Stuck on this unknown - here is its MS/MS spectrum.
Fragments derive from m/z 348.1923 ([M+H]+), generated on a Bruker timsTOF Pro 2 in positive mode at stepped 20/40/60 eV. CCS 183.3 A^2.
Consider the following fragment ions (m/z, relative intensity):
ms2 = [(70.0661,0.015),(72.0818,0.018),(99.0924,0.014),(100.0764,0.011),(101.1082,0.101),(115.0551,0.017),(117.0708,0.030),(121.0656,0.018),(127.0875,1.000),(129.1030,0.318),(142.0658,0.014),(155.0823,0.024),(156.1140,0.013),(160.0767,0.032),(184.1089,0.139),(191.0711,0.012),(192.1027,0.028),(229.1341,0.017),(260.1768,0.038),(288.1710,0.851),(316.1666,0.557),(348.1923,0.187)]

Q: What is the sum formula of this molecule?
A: C18H25N3O4
Q: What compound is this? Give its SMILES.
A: COC(=O)C(C)(CNC(=O)N1CC(=O)N(C)C(C)C1)c1ccccc1
